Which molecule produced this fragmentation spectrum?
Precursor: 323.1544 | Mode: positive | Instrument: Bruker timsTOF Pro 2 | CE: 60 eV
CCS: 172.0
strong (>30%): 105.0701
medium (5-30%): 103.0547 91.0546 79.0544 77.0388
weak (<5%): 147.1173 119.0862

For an [M+H]+ ion, the uncharged species has mass 323.1544 - 1.0073 = 322.1471 Da.
Elemental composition C15H22N4O2S (+2.4 ppm, RDBE 7), picked from 39 formulas within 10 ppm.
MS2 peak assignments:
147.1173 C11H15+, loss of C4H8N4O2S
105.0701 C8H9+, loss of C7H14N4O2S
103.0547 C8H7+, loss of C7H16N4O2S
91.0546 C7H7+, loss of C8H16N4O2S; benzyl/tropylium
79.0544 C6H7+, loss of C9H16N4O2S
77.0388 C6H5+, loss of C9H18N4O2S; phenyl
Bond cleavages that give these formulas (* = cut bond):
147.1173 *Cc1ccc(CC(C)C)cc1
105.0701 *Cc1ccc(C*)cc1
103.0547 *Cc1ccc(C*)cc1
79.0544 *c1ccc(*)cc1
We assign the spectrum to 1-methyl-5-(1-{[4-(2-methylpropyl)phenyl]methanesulfonyl}ethyl)-1H-1,2,3,4-tetrazole, formula C15H22N4O2S, SMILES CC(C)Cc1ccc(CS(=O)(=O)C(C)c2nnnn2C)cc1.
